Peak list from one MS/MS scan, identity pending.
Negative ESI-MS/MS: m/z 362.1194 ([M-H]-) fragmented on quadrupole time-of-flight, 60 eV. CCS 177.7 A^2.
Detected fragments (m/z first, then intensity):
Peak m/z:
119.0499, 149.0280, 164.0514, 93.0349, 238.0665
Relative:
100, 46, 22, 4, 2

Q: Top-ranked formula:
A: C19H19F2NO4
Q: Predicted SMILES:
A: CC(NC(=O)C(C)c1c(F)cccc1F)c1ccc(OCC(=O)O)cc1
